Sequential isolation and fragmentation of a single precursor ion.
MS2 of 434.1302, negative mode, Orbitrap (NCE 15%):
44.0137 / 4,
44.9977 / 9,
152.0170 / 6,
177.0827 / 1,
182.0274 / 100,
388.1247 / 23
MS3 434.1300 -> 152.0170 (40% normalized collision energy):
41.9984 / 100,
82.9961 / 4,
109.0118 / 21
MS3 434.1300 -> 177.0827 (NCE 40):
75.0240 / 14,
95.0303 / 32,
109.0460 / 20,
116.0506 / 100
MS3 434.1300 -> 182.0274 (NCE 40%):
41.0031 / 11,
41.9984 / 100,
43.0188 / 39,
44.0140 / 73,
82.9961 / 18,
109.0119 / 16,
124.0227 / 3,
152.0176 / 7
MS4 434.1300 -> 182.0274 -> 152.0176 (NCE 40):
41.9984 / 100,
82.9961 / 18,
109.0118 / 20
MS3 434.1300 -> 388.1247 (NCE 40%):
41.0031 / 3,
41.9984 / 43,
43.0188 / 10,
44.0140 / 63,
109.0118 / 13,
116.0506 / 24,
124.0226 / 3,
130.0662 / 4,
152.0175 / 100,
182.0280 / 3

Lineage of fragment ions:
C19H21FN5O4S- -(C12H15FN4O3)-> C7H6NOS-
C19H21FN5O4S- -(C11H13FN4O2)-> C8H8NO2S- -(CH2O)-> C7H6NOS-
C19H21FN5O4S- -(CH2O2)-> C18H19FN5O2S-
The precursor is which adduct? [M+HCOO]-
What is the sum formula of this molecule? C18H20FN5O2S
Report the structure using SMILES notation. Cc1c(NC(=O)NC(CCO)c2cccs2)nnn1Cc1ccccc1F
